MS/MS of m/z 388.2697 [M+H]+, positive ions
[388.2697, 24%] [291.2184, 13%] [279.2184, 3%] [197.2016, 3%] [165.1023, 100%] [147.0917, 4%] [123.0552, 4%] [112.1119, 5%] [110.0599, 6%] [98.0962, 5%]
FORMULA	C21H33N5O2
SMILES	c1(C(=O)NCC2CCN(Cc3nc(C)c(C)o3)CC2)cn(C)nc1C(C)(C)C
INSTRUMENT	Orbitrap ID-X
COLLISION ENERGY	merged NCE 20/30/45/60
